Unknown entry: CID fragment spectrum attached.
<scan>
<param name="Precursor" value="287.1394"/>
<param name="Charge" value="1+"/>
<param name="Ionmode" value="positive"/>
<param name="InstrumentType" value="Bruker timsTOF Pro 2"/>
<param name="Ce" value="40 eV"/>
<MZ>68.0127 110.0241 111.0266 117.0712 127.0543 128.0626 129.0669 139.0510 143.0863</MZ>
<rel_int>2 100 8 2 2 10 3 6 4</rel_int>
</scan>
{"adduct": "[M+H]+", "neutral_mass": "286.1317", "fragments": "143.0863 C11H11+; 139.0510 C6H7N2O2+; 128.0626 C10H8+; 110.0241 C5H4NO2+", "formula": "C16H18N2O3", "smiles": "Cc1ocnc1C(=O)NCC1CCOC1c1ccccc1"}
